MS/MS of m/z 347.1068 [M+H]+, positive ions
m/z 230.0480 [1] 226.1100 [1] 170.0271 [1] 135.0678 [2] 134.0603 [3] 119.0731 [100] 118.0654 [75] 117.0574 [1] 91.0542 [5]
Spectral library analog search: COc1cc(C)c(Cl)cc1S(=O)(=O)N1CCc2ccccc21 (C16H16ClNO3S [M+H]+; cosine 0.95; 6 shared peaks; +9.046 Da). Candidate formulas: C11H17F3N2O7 (+2.1 ppm), C17H18N2O4S (+2.3 ppm), C21H10N6 (+8.2 ppm), C11H23O10P (-9.7 ppm); 93 CHNOPSFCl formulas within 10 ppm. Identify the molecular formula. C17H18N2O4S. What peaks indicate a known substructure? 91.0542 = benzyl/tropylium. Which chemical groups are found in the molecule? amide; methoxy; aniline nitrogen; sulfonamide; benzene ring. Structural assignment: COc1cc(S(=O)(=O)N2CCc3ccccc32)ccc1NC(C)=O. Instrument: Bruker timsTOF Pro 2. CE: 20/40/60 eV combined. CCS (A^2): 174.5.
